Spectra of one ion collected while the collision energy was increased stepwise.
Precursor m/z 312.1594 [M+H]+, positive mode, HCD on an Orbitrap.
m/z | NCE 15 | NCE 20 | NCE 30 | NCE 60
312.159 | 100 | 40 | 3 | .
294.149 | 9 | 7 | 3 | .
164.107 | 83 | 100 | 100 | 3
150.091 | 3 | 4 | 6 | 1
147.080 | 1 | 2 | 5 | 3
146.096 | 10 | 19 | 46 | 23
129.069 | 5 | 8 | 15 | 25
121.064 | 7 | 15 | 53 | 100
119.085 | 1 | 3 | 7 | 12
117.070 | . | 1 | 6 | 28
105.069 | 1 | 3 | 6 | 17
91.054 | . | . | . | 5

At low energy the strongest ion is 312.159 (C19H22NO3+), but at high energy 121.064 (C8H9O+) outgrows it.
From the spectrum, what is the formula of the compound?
C19H21NO3
Canonical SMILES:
COc1ccc(CC(=O)NCC2Cc3ccccc3CO2)cc1
